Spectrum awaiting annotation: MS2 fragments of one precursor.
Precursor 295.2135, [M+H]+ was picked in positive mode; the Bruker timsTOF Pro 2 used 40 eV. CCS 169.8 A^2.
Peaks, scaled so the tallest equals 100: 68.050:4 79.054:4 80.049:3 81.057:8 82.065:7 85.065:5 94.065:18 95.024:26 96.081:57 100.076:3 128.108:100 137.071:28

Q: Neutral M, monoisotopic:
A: 294.2056
Q: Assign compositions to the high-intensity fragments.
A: 137.071 C7H9N2O+; 128.108 C7H14NO+; 96.081 C6H10N+; 95.024 C4H3N2O+; 94.065 C6H8N+; 85.065 C5H9O+; 82.065 C5H8N+; 81.057 C5H7N+
Q: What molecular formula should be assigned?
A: C15H26N4O2
Q: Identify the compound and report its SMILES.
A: COC1CC(CN(C)C(=O)c2ccn(C(C)C)n2)N(C)C1
